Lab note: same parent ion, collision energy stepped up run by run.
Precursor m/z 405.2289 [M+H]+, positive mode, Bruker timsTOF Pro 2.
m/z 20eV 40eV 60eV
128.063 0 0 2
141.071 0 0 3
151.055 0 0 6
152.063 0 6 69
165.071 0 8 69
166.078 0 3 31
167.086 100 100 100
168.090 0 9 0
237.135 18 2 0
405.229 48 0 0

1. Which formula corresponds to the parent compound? C24H28N4O2
2. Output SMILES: n1[nH]cc(C(N)=O)c1C1CCCN(CCOC(c2ccccc2)c2ccccc2)C1
